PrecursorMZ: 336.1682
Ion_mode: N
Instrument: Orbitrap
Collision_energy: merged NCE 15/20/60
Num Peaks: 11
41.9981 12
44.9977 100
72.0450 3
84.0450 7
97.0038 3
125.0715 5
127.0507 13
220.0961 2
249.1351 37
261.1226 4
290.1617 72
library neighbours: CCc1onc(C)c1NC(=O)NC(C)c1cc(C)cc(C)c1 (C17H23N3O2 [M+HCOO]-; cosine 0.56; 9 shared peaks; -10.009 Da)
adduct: [M+HCOO]-
neutral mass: 291.1695
formula: C14H21N5O2
neutral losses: CH2O2 (formic acid from the adduct) to 290.1617
smiles: CCc1onc(C)c1NC(=O)NCc1c(C)nn(C)c1C
